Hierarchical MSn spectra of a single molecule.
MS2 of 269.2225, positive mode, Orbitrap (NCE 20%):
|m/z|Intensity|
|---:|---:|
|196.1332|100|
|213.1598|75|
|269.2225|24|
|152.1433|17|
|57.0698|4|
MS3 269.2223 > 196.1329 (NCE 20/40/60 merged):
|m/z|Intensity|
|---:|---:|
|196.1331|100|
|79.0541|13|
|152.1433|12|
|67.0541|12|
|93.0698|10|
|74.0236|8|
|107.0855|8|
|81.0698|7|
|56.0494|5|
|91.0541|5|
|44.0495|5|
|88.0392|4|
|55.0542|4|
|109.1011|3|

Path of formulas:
C15H29N2O2+ -(C4H11N)-> C11H18NO2+
{"adduct": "[M+H]+", "formula": "C15H28N2O2", "smiles": "CC(C)(C)OC(=O)N1CCC2(CCC(N)CC2)CC1"}
